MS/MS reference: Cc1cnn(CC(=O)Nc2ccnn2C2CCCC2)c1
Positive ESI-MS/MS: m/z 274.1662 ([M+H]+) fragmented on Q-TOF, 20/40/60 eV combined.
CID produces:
83.061/0.06 = C4H7N2+
84.057/0.11 = C3H6N3+
94.041/0.03 = C4H4N3+
95.061/0.51 = C5H7N2+
96.057/0.17 = C4H6N3+
123.056/0.08 = C6H7N2O+
124.052/0.17 = C5H6N3O+
188.094/0.06 = C9H10N5+
206.104/1.00 = C9H12N5O+
274.167/0.14 = C14H20N5O+
